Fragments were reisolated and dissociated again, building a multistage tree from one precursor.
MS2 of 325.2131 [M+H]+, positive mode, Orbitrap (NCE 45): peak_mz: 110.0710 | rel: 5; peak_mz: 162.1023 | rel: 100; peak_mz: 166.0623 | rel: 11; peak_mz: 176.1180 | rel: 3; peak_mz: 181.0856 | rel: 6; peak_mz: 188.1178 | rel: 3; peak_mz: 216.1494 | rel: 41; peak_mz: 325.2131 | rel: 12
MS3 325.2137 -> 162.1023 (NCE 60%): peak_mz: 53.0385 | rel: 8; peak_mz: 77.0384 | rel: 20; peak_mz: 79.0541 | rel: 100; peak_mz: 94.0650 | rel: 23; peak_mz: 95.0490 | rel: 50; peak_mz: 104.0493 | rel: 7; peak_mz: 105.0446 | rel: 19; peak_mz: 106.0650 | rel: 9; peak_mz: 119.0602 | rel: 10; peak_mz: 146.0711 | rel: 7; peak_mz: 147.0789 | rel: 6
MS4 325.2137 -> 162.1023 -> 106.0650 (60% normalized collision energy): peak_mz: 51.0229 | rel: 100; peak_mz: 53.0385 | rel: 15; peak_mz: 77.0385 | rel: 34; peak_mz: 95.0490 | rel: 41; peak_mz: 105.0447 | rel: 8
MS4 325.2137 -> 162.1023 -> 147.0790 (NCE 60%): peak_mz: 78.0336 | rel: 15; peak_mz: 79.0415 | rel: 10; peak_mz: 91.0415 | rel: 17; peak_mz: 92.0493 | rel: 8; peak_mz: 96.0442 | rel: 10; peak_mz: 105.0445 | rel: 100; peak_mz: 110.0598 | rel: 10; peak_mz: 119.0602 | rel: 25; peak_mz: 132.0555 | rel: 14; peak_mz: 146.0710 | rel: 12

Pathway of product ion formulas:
C18H25N6+ -(C9H13N3)-> C9H12N3+ -(C2H4N2)-> C7H8N+
C18H25N6+ -(C9H13N3)-> C9H12N3+ -(CH3)-> C8H9N3+
1. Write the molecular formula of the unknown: C18H24N6
2. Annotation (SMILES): Cc1cc(NC2CCN(c3ncnc4c3CCCC4)CC2)ncn1
